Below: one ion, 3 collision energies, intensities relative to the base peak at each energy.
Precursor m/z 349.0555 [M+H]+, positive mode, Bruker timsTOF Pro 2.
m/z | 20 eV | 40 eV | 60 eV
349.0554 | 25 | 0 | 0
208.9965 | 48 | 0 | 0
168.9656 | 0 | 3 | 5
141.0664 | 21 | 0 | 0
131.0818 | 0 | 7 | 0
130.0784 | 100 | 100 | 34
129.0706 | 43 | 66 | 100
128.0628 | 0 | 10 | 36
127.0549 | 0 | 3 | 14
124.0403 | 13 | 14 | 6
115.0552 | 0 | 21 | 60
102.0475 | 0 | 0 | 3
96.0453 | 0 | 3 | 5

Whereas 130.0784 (C10H10+) is the most intense fragment under gentle conditions, 129.0706 (C10H9+) prevails under harsh ones.
{"fragments": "208.9965 C10H10Br+, 141.0664 C6H9N2O2+, 130.0784 C10H10+, 129.0706 C10H9+, 128.0628 C10H8+, 127.0549 C10H7+, 124.0403 C6H6NO2+, 115.0552 C9H7+", "formula": "C16H17BrN2O2", "smiles": "CCc1nc(C(=O)NC2CC(c3ccc(Br)cc3)C2)co1"}
